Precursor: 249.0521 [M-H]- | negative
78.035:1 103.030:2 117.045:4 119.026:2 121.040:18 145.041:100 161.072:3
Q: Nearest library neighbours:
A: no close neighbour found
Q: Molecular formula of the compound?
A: C11H10N2O5
Q: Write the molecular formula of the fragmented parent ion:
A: C11H9N2O5-
Q: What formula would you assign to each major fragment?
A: 145.041 C8H5N2O-; 121.040 C6H5N2O-; 117.045 C7H5N2-
Q: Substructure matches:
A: carboxylic acid, lactone, amide, pyridine
Q: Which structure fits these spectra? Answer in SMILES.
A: O=C1CC(NC(=O)c2ccc(C(=O)O)cn2)CO1
Q: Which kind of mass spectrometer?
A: Bruker timsTOF Pro 2
Q: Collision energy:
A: 40 eV
Q: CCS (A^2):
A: 173.2
